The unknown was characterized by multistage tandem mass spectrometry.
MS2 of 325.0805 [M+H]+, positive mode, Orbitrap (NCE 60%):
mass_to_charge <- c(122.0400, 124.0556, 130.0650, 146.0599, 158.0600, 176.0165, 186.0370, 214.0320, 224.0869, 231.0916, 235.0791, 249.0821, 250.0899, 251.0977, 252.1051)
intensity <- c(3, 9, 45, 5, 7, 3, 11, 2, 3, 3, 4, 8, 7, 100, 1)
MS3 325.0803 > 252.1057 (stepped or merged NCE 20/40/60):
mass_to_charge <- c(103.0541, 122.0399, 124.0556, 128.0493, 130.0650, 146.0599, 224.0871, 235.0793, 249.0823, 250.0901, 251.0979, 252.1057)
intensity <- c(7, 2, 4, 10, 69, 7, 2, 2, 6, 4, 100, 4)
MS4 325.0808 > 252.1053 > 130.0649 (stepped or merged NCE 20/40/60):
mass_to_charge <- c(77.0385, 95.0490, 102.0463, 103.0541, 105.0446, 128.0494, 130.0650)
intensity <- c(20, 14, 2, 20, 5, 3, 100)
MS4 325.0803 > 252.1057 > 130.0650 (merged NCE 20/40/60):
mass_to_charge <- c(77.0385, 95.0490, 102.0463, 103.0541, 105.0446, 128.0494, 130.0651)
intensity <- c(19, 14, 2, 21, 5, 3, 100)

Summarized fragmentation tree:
C18H14FN2OS+ -(C2HOS)-> C16H13FN2+ -(C7H5FN)-> C9H8N+
C18H14FN2OS+ -(C2HOS)-> C16H13FN2+ -(C7H5FN)-> C9H8N+
formula	C18H13FN2OS
smiles	O=C1CSC(c2ccc3ccccc3n2)N1c1ccc(F)cc1
